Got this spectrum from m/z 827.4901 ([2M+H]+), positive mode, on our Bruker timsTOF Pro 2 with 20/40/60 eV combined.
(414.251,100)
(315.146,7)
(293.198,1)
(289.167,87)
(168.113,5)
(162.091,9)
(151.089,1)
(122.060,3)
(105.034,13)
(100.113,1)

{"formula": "C22H31N5O3", "precursor_ion": "C44H63N10O6+", "diagnostic_ions": "105.034 = benzoyl", "smiles": "CC(C)(NC(=O)c1ccccc1)c1noc(CCCNC(=O)NC2CCCCC2)n1"}
